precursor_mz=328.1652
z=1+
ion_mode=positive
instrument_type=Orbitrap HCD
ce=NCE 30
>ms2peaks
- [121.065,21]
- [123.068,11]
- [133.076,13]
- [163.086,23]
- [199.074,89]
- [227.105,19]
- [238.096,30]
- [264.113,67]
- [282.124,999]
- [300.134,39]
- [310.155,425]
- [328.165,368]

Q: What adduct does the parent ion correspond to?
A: [M+H]+
Q: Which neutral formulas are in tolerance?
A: C18H21N3O3 (-1.1 ppm), C13H22ClN7O (+1.5 ppm), C18H24ClF2N (+4.2 ppm); 18 CHNOPSFCl formulas within 5 ppm
Q: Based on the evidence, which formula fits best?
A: C18H21N3O3
Q: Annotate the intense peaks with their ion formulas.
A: 310.155 C18H20N3O2+, 300.134 C16H18N3O3+, 282.124 C16H16N3O2+, 264.113 C16H14N3O+, 199.074 C11H9N3O+
Q: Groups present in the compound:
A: amide, benzene ring, pyrimidine
Q: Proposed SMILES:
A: CCOc1ccccc1NC(=O)c1cc(C2CCOCC2)ncn1
Q: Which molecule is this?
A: N-(2-Ethoxyphenyl)-6-(oxan-4-yl)pyrimidine-4-carboxamide
